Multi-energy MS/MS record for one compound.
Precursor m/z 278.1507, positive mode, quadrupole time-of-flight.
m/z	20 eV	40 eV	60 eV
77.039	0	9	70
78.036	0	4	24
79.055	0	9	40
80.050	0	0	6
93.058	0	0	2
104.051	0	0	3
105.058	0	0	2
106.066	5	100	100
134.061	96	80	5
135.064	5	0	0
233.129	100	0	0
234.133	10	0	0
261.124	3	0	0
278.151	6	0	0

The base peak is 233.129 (C13H17N2O2+) when the collision energy is low and 106.066 (C7H8N+) when it is high.
Adduct:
[M+H]+
For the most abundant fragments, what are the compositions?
233.129 C13H17N2O2+; 134.061 C8H8NO+; 106.066 C7H8N+; 79.055 C6H7+; 78.036 C5H4N+; 77.039 C6H5+
So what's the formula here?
C14H19N3O3
Elucidated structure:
CCc1cncc(C(=O)N2CC(OC)CC2C(N)=O)c1
